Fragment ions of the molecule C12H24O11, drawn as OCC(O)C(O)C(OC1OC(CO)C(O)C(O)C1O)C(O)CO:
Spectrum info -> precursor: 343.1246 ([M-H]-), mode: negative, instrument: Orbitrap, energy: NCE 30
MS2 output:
strong (>30%): 89.0244 [C3H5O3-] 59.0137 [C2H3O2-] 71.0138 [C3H3O2-] 101.0245 [C4H5O3-] 119.0351 [C4H7O4-]
medium (5-30%): 113.0246 [C5H5O3-] 179.0564 [C6H11O6-] 143.0353 [C6H7O4-]
